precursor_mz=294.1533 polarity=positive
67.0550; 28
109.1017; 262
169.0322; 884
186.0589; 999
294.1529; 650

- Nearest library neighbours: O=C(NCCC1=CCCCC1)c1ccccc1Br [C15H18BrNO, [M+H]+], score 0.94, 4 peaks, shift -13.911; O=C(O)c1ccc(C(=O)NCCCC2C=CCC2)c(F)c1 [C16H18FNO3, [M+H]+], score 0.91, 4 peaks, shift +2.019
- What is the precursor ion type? [M+H]+
- Which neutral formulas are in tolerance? C11H18F3N5O (-1.1 ppm), C14H17F2N5 (+2.8 ppm), C16H23NO2S (+3.7 ppm), C13H27NO2S2 (-7.8 ppm); 15 CHNOPSFCl formulas within 10 ppm
- Chemical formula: C16H23NO2S
- Key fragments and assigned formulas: 186.0589 C8H12NO2S+; 169.0322 C8H9O2S+; 109.1017 C8H13+
- From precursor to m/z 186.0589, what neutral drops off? C8H12
- What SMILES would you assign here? CS(=O)(=O)c1cccc(CNC2CC3CCC(C3)C2)c1
- Exam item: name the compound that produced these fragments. (1R,5S)-N-[(3-methanesulfonylphenyl)methyl]bicyclo[3.2.1]octan-3-amine
- MS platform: Bruker timsTOF Pro 2
- Energy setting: 20 eV
- Collision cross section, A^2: 176.3
